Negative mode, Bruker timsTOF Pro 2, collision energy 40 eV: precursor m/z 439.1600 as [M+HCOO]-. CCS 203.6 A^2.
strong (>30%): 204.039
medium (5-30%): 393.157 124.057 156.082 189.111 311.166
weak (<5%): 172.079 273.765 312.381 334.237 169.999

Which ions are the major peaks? 393.157 C19H20F3N4O2-, 311.166 C18H20FN4-, 204.039 C7H5F3N3O-
Which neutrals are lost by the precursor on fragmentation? CH2O2 (formic acid from the adduct) to 393.157
Predicted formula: C19H21F3N4O2
Report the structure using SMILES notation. COc1ccc2c(c1)C1(CC1)CN(C(=O)NCc1cn(C)nc1C(F)(F)F)C2
